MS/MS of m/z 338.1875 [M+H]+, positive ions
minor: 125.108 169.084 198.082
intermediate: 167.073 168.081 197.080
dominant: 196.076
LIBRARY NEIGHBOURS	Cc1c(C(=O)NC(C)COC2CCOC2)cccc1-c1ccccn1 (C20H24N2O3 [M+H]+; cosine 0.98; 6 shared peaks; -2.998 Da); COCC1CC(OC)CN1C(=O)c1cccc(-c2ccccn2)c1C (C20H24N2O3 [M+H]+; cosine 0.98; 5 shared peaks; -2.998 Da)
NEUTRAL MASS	337.1790
FORMULA	C20H23N3O2
FRAGMENTS	196.076 C13H10NO+, 168.081 C12H10N+, 167.073 C12H9N+
RDBE	11
SMILES	C1CCC(NC(=O)c2cccc(-c3ccccn3)c2C)CC1C(N)=O
INSTRUMENT	Bruker timsTOF Pro 2
COLLISION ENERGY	40 eV
CCS	176.2
